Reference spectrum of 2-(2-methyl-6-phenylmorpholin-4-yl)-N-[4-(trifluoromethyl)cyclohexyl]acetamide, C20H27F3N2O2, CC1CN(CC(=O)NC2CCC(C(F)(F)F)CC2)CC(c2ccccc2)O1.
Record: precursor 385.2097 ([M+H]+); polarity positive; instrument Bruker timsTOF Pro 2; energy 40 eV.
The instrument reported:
mz;relative abundance;Annotation
70.0651;95;C4H8N+
86.0604;11;C4H8NO+
105.0700;16;C8H9+
115.0872;22;C5H11N2O+
131.0693;8;C7H9F2+
132.0810;15;C9H10N+
160.1127;55;
168.0998;48;C7H13F3N+
172.1126;18;C12H14N+
190.1233;100;
208.1304;8;
265.1527;67;C12H20F3N2O+
